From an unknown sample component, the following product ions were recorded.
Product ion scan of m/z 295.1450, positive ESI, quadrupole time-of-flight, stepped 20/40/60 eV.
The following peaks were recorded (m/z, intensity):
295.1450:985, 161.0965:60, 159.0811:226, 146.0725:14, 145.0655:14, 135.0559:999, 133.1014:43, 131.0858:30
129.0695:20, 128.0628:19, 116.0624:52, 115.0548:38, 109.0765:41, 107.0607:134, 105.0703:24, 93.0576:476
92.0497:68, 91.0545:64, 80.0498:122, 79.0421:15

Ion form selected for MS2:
[M+H]+
What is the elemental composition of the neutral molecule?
C18H18N2O2
Can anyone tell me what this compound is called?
2-(4,6-dimethyl-1-benzofuran-3-yl)-N-[(pyridin-4-yl)methyl]acetamide
Predicted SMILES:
Cc1cc(C)c2c(CC(=O)NCc3ccncc3)coc2c1
